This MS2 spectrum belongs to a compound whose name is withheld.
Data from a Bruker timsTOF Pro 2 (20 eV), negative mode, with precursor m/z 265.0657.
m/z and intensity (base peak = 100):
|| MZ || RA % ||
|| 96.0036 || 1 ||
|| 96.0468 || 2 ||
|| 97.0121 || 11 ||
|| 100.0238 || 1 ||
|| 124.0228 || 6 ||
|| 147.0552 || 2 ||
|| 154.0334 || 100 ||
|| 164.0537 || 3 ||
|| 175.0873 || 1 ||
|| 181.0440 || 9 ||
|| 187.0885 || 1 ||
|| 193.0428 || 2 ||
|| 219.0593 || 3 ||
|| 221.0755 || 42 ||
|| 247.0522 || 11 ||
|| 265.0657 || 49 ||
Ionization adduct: [M-H]-
Which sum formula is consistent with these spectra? C12H14N2O3S
What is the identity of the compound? 2-[N-cyclopropyl-1-(2-cyclopropyl-1,3-thiazol-4-yl)formamido]acetic acid
Structure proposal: O=C(O)CN(C(=O)c1csc(C2CC2)n1)C1CC1
